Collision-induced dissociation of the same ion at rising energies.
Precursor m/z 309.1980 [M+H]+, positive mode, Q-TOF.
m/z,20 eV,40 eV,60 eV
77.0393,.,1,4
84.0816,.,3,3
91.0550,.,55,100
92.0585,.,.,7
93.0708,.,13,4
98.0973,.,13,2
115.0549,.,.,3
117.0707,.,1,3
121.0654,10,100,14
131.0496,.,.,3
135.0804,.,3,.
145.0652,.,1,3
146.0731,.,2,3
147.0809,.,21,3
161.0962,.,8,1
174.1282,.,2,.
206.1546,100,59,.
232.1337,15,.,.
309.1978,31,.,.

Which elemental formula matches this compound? C17H25FN2O2. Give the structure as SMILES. C(=O)(NCCCF)N1CCC(Cc2ccccc2OC)CC1.
